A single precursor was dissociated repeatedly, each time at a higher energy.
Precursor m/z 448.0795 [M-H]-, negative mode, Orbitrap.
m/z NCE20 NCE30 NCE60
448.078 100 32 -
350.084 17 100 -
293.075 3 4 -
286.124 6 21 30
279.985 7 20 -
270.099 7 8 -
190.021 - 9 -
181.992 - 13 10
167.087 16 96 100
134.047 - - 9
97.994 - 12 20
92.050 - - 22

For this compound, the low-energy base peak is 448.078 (C23H18N3O3S2-) and the high-energy base peak is 167.087 (C13H11-).
formula	C23H19N3O3S2
smiles	O=C(Nc1ccc(S(=O)(=O)Nc2nccs2)cc1)C(c1ccccc1)c1ccccc1
